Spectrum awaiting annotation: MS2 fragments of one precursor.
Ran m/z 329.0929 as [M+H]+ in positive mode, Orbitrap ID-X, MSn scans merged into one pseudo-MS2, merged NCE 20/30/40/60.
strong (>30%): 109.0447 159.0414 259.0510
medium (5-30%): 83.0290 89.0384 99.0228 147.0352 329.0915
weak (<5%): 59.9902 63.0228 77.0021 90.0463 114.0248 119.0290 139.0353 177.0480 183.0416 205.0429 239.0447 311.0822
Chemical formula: C15H15F3N2OS
What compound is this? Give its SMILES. CC(C)C(=O)Nc1ncc(Cc2cccc(C(F)(F)F)c2)s1
